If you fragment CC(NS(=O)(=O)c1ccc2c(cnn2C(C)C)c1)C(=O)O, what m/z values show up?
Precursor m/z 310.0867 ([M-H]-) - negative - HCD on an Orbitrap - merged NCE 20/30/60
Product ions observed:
Mz: [63.9619,79.9806,117.0454,131.0483,159.0922,196.0177,223.0543,238.0651,310.0861]
RelativeIntensity: [0.07,0.05,0.05,0.15,0.20,0.04,1.00,0.42,0.79]
assignment: ["O2S-","H2NO2S-","C7H5N2-",null,"C10H11N2-","C7H6N3O2S-","C10H11N2O2S-","C10H12N3O2S-","C13H16N3O4S-"]
